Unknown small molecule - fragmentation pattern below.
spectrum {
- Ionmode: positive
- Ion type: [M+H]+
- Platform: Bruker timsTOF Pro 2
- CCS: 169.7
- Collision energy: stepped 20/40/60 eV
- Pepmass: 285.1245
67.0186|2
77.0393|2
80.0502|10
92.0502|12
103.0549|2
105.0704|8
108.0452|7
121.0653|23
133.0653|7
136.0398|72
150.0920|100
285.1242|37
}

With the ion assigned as [M+H]+, the free molecule has mass 285.1245 - 1.0073 = 284.1172.
Candidate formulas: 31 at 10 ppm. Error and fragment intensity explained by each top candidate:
C13H17FN2O4 0.0 ppm, 99%
C16H16N2O3 +4.0 ppm, 99%
C10H17N6O2P +7.6 ppm, 100%
Fragment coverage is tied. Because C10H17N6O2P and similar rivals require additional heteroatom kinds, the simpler C16H16N2O3 is chosen (+4.0 ppm; RDBE 10).
Explained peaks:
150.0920 C9H12NO+, loss of C7H5NO2
136.0398 C7H6NO2+, loss of C9H11NO
121.0653 C8H9O+, loss of C8H8N2O2
108.0452 C6H6NO+, loss of C10H11NO2
105.0704 C8H9+, loss of C8H8N2O3
92.0502 C6H6N+, loss of C10H11NO3
80.0502 C5H6N+, loss of C11H11NO3
Bond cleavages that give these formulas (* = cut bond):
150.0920 *N1CCc2ccc(O)cc2C1
136.0398 *C(=O)c1c[nH]c(C)cc1=O
108.0452 *c1c[nH]c(C)cc1=O
So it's c12ccc(O)cc1CN(C(=O)c1c[nH]c(C)cc1=O)CC2, which fits C16H16N2O3.
